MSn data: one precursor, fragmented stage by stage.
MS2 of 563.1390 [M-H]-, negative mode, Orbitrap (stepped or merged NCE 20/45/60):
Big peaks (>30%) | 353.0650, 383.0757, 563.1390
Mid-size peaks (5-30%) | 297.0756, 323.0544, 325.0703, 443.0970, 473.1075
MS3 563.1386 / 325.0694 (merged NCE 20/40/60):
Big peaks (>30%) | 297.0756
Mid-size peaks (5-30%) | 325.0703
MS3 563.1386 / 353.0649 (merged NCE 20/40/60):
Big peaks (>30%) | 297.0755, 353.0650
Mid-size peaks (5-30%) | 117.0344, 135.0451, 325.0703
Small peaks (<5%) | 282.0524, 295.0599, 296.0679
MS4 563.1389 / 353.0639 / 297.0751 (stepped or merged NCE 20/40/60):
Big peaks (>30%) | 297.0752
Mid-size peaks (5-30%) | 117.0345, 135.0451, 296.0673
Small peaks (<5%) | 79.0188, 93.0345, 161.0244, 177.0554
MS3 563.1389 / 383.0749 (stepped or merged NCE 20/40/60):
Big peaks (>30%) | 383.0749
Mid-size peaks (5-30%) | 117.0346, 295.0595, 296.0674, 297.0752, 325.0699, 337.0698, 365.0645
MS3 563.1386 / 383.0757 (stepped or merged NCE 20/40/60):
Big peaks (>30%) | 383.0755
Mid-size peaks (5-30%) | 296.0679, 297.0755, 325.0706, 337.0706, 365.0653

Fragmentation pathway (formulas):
C26H27O14-, minus C8H14O8 gives C18H13O6-
C26H27O14-, minus C7H14O7 gives C19H13O7-, minus C2O2 gives C17H13O5-
C26H27O14-, minus C6H12O6 gives C20H15O8-
C26H27O14-, minus C6H12O6 gives C20H15O8-
{"formula": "C26H28O14", "class": "Flavonoid glycosides", "smiles": "C1(O)C(c2c(O)c(C3OC(CO)C(O)C(O)C3O)c(O)c3c(=O)cc(-c4ccc(O)cc4)oc23)OCC(O)C1O", "name": "Schaftoside", "reported_from": "Passiflora incarnata, Vitex polygama, Vitex lucens and 40 more"}
